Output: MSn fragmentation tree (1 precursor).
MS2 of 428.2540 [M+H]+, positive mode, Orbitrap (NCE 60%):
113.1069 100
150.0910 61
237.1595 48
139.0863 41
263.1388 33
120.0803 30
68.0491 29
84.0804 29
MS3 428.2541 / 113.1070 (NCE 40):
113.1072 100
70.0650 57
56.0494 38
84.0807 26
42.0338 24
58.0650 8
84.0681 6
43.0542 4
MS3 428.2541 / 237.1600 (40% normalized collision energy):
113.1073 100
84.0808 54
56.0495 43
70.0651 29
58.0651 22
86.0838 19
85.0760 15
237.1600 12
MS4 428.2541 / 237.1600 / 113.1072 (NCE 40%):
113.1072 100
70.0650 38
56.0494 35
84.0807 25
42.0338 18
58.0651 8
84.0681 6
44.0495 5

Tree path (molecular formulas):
C24H34N3O4+, minus C18H21NO4 gives C6H13N2+
C24H34N3O4+, minus C11H13NO2 gives C13H21N2O2+, minus C7H8O2 gives C6H13N2+
- what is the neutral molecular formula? C24H33N3O4
- Proper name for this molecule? EiM08-39186
- Deduced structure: COc1ccccc1OCCN1CCN(C(=O)CC2(n3cccc3)CCOCC2)CC1
